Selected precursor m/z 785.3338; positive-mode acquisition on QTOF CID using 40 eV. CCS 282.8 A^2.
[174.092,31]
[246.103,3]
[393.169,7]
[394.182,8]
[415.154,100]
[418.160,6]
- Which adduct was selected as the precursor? [2M+H]+
- From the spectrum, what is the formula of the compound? C22H21FN4O2
- Structure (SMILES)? Cc1cc(C(=O)NC(C)c2ccc3c(c2)CCC(=O)N3)nn1-c1ccc(F)cc1
